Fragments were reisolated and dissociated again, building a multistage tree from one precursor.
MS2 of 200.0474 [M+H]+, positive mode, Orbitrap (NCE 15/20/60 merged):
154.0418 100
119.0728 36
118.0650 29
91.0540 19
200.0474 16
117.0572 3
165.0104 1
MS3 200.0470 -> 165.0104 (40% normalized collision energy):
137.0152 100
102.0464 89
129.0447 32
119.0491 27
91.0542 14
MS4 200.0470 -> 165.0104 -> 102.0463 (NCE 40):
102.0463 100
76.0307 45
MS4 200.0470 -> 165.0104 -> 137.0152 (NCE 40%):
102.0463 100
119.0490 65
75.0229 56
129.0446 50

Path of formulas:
C9H11ClNO2+ -(H5NO)-> C9H6ClO+ -(CClO)-> C8H6+
C9H11ClNO2+ -(H5NO)-> C9H6ClO+ -(CO)-> C8H6Cl+
Predicted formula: C9H10ClNO2. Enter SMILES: O=C(O)C(N)Cc1ccccc1Cl.
